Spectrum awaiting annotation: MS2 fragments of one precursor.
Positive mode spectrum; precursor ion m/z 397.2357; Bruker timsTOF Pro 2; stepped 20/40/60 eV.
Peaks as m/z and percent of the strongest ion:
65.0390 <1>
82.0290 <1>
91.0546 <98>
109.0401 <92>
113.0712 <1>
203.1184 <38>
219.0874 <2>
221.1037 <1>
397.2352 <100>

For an [M+H]+ ion, the uncharged species has mass 397.2357 - 1.0073 = 396.2284 Da.
How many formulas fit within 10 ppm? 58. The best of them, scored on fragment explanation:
C21H28N6O2 +2.6 ppm, 100%
C16H29ClN10 +4.8 ppm, 100%
C20H32N2O6 +6.0 ppm, 100%
While C21H28N6O2 and C16H29ClN10 explain an equal share of the peaks, the assignment goes to C21H28N6O2 (+2.6 ppm, RDBE 11).
Annotated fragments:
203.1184 C12H15N2O+, loss of C9H14N4O
109.0401 C5H5N2O+, loss of C16H24N4O
91.0546 C7H7+, loss of C14H22N6O2; benzyl/tropylium
Verdict: Cn1cc(C(=O)N2CCN(C(=O)N3CCN(Cc4ccccc4)CC3)CC2)cn1 (formula C21H28N6O2).
